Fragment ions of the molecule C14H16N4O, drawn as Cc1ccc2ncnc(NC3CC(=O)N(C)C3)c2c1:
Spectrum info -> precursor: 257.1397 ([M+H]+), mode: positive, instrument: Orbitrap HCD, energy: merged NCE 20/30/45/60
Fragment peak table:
70.0651(11) [C4H8N+];
98.0600(32) [C5H8NO+];
143.0604(30) [C9H7N2+];
160.0868(90) [C9H10N3+];
198.1025(7) [C12H12N3+];
257.1396(100) [C14H17N4O+]
